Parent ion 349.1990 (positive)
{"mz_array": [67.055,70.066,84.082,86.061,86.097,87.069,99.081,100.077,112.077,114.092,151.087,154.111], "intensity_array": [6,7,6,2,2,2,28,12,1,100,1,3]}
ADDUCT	[M+H]+
CANDIDATE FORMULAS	C16H24N6O3 (+2.1 ppm), C14H29N4O4P (-2.6 ppm), C20H28O5 (-5.6 ppm); 37 CHNOPSFCl formulas within 10 ppm
FORMULA	C16H24N6O3
DIAGNOSTIC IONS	100.077 = methylene-morpholinium
RDBE	8
GROUPS	methoxy, tertiary amine, morpholine
SMILES	COC1(c2noc(-c3cn(CCN4CCOCC4)nn3)n2)CCCC1
INSTRUMENT	Bruker timsTOF Pro 2
COLLISION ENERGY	40 eV
CCS	198.4
